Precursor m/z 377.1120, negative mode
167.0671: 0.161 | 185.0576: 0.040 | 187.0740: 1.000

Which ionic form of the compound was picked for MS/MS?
[M-H]-
Mass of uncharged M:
378.1191
Elemental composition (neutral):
C19H17F3N2O3
Fragment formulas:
187.0740 C10H10F3-; 185.0576 C10H8F3-; 167.0671 C10H9F2-
Propose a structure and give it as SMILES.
C(C)(C)(C(=O)Nc1ccc2c(c1)oc(=O)n2C)c1cccc(C(F)(F)F)c1
Instrument:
Bruker timsTOF Pro 2
CE:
40 eV
Collision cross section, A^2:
200.8
